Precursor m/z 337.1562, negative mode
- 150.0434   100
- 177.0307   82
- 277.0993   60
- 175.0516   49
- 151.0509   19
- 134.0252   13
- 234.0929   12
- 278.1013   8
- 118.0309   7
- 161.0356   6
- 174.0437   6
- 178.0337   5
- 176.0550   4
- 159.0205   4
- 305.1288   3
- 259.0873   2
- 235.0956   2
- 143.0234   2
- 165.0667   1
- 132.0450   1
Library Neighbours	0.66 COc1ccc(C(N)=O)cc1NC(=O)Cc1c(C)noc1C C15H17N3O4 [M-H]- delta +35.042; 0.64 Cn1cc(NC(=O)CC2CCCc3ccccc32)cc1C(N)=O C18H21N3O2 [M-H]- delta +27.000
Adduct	[M-H]-
Formula	C20H22N2O3
Fragments	277.0993 C17H13N2O2-, 177.0307 C8H5N2O3-, 150.0434 C7H6N2O2-
Smiles	COc1ccc(C(N)=O)cc1NC(=O)CC1CCCc2ccccc21
Instrument	Bruker timsTOF Pro 2
Collision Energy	40 eV
Ccs	188.2
